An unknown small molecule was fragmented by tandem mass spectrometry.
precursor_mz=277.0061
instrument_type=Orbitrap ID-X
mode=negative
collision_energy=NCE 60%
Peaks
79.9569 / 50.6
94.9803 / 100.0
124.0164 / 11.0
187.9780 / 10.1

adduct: [M-H]-
neutral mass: 278.0130
precursor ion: C6H13O8S2-
formula: C6H14O8S2
rdbe: 0
class: Organic sulfonic acids and derivatives / Organosulfonic acids and derivatives
smiles: CS(=O)(=O)OCC(O)C(O)COS(C)(=O)=O
name: Treosulfan
